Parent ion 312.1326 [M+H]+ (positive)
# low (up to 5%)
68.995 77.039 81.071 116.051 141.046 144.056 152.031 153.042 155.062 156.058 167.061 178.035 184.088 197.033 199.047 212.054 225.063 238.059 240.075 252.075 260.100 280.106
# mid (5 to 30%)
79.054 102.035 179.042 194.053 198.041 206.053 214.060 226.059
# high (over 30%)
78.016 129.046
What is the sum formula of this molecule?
C15H16F3N3O
Informative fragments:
77.039 = phenyl
Molecular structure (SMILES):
c12ccccc1nc(C(F)(F)F)nc2N1CCCC(CO)C1
Which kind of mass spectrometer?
Bruker timsTOF Pro 2
CE:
60 eV
Collision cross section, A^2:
164.8
